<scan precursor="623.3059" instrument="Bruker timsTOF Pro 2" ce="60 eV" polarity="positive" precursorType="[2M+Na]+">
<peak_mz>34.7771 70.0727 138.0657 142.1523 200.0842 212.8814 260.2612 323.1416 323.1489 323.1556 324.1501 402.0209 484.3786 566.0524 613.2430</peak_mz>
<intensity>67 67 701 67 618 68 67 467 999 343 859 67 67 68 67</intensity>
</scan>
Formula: C16H20N4O2
Smiles: c1cccnc1-n1ncc(C(=O)NCC2CCCO2)c1CC
